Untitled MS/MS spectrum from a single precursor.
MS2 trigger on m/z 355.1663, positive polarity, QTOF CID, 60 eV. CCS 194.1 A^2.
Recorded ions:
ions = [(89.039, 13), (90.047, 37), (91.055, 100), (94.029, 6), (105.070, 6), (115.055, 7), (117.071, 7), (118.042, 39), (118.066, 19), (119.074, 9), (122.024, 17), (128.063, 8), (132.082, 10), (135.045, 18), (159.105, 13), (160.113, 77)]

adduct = [M+H]+
precursor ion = C20H23N2O4+
diagnostic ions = 91.055 = benzyl/tropylium
formula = C20H22N2O4
rdbe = 11
groups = ester, amide, benzene ring, pyridine, pyrrolidine
smiles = CCOc1ncccc1C(=O)OCc1ccc(C(=O)N2CCCC2)cc1
